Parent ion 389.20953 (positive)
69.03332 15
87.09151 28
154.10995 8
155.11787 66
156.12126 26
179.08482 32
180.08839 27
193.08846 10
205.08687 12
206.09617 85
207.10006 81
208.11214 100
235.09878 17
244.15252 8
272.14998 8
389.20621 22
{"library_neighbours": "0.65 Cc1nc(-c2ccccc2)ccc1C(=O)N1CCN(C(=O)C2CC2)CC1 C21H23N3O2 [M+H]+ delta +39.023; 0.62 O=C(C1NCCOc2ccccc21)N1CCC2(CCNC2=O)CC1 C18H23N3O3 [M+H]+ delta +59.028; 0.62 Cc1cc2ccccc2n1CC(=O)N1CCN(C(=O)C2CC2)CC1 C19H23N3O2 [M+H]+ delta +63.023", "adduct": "[M]+", "formula": "C24H27N3O2", "fragments": "208.11214 C15H14N+; 207.10006 C10H13N3O2+; 206.09617 C15H12N+", "groups": "amide; aniline nitrogen; benzene ring; piperazine", "smiles": "c1ccc2c(c1)CCN2C(C(=O)N1CCN(C(=O)C2CC2)CC1)c1ccccc1", "instrument": "Orbitrap ID-X", "collision_energy": "merged NCE 20/30/60"}
